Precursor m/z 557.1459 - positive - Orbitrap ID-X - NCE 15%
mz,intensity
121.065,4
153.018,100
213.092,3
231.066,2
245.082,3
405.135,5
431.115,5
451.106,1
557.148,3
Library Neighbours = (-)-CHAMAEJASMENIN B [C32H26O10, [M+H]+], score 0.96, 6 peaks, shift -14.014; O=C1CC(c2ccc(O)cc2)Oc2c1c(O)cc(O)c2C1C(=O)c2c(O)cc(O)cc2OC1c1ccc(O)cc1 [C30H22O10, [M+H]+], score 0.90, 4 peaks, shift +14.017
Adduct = [M+H]+
Formula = C31H24O10
Fragments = 431.115 C25H19O7+, 405.135 C24H21O6+, 153.018 C7H5O4+
Class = Flavonoids / Biflavonoids and polyflavonoids
Np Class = Shikimates and Phenylpropanoids / Flavonoids / Flavanones
Smiles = C1(c2ccc(OC)cc2)Oc2cc(O)cc(O)c2C(=O)C1C1C(=O)c2c(O)cc(O)cc2OC1c1ccc(O)cc1
Name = Sikokianin C
Main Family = Thymelaeaceae
